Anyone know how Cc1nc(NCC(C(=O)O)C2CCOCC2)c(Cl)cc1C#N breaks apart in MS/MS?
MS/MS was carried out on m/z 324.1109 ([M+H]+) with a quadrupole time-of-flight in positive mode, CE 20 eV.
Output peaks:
95.050 10 C6H7O+
95.086 2 C7H11+
139.076 17 C8H11O2+
168.034 2 C7H7ClN3+
180.033 100 C8H7ClN3+
306.101 23 C15H17ClN3O2+
324.111 44 C15H19ClN3O3+
